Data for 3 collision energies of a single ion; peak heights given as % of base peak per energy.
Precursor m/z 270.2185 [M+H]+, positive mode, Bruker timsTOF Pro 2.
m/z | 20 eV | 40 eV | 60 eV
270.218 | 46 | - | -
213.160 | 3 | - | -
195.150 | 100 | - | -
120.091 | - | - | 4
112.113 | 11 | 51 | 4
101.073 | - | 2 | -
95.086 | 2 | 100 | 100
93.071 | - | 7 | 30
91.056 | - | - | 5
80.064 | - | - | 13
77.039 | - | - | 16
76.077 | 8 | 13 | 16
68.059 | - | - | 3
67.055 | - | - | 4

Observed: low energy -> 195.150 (C11H19N2O+) base peak; high energy -> 95.086 (C7H11+) base peak.
Fragments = 195.150 C11H19N2O+, 112.113 C7H14N+, 95.086 C7H11+, 93.071 C7H9+, 80.064 C6H8+, 76.077 C3H10NO+
Formula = C14H27N3O2
Smiles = CN(CCO)C1(CNC(=O)NC2CC2)CCCCC1
Name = 3-cyclopropyl-1-({1-[(2-hydroxyethyl)(methyl)amino]cyclohexyl}methyl)urea
